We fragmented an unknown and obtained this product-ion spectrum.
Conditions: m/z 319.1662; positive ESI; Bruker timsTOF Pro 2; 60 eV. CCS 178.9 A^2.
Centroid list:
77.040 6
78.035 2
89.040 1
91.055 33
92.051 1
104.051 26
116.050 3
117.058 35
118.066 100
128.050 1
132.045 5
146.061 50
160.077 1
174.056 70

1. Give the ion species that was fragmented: [M+H]+
2. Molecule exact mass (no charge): 318.1580
3. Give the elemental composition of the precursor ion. C17H23N2O4+
4. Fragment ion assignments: 174.056 C10H8NO2+, 146.061 C9H8NO+, 132.045 C8H6NO+, 118.066 C8H8N+, 117.058 C8H7N+, 104.051 C7H6N+, 91.055 C7H7+, 77.040 C6H5+
5. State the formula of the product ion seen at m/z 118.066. C8H8N+
6. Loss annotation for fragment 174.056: C7H15NO2
7. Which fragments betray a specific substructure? 91.055 = benzyl/tropylium; 77.040 = phenyl
8. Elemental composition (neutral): C17H22N2O4
9. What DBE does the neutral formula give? 8
10. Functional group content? amide, lactam, methoxy, benzene ring, pyrrolidine
11. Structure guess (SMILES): COCC1CC(OC)CN1C(=O)c1ccc2c(c1)CCC(=O)N2
12. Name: 6-[(2S,4S)-4-methoxy-2-(methoxymethyl)pyrrolidine-1-carbonyl]-1,2,3,4-tetrahydroquinolin-2-one
